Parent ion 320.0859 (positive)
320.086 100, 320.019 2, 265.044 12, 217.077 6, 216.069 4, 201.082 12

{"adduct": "[M+H]+", "neutral_mass": "319.0791", "candidate_formulas": "C15H14FN3O2S (-1.4 ppm), C7H16ClF2N7OS (-2.3 ppm), C23H10FN (-3.5 ppm); 35 CHNOPSFCl formulas within 5 ppm", "formula": "C15H14FN3O2S", "fragments": "265.044 C12H10FN2O2S+, 201.082 C12H10FN2+", "groups": "aniline nitrogen, sulfonamide, benzene ring, pyridine, aryl fluoride", "smiles": "Cc1cc(N2C(CC)=NS(=O)(=O)c3cccnc32)ccc1F", "name": "3-ETHYL-4-(4-FLUORO-3-METHYLPHENYL)-4H-PYRIDO[2,3-E][1,2,4]THIADIAZINE 1,1-DIOXIDE", "instrument": "Orbitrap ID-X", "collision_energy": "NCE 20%"}
